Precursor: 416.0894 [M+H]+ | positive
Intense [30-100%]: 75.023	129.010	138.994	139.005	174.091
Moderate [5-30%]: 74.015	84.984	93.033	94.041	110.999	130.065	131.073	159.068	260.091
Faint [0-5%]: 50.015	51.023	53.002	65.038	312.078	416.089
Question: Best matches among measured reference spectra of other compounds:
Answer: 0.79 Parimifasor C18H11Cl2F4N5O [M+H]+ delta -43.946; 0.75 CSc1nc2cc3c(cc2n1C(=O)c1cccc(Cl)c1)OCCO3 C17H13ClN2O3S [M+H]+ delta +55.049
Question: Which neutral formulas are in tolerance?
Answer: C21H18ClNO6 (-0.3 ppm), C12H26Cl2F2N3O2PS (-1.7 ppm), C20H15F6NS (-2.0 ppm), C20H15F2N3O3S (+4.6 ppm); 113 CHNOPSFCl formulas within 5 ppm
Question: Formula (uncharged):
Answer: C21H18ClNO6
Question: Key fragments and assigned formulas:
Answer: 174.091 C11H12NO+; 138.994 C7H4ClO+; 75.023 C6H3+
Question: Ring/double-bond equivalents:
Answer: 13
Question: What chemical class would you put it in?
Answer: Organoheterocyclic compounds > Indoles and derivatives > Benzoylindoles
Question: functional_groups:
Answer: carboxylic acid, ester, methoxy, benzene ring, indole, aryl chloride
Question: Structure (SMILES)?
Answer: COc1ccc2c(c1)c(CC(=O)OCC(=O)O)c(C)n2C(=O)c1ccc(Cl)cc1
Question: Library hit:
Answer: acemetacin
Question: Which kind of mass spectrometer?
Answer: Orbitrap ID-X, MSn scans merged into one pseudo-MS2
Question: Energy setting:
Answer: NCE 15/20/40/60 merged
